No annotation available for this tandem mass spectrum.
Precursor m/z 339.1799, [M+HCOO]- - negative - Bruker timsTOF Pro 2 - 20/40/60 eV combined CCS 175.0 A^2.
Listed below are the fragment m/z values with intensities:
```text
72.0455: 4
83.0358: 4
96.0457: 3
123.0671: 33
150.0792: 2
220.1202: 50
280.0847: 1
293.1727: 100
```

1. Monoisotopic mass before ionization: 294.1804
2. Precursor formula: C14H23N6O4-
3. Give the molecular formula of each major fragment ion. 293.1727 C13H21N6O2-; 220.1202 C10H14N5O-; 123.0671 C5H7N4-; 96.0457 C5H6NO-; 83.0358 C2H3N4-; 72.0455 C3H6NO-
4. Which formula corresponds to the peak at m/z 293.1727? C13H21N6O2-
5. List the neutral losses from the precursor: CH2O2 (formic acid from the adduct) to 293.1727
6. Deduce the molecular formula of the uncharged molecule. C13H22N6O2
7. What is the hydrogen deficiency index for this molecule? 6
8. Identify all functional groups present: amide; alcohol; tertiary amine; piperidine
9. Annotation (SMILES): CNC(=O)CC1(O)CCCN(Cc2nnnn2C2CC2)C1
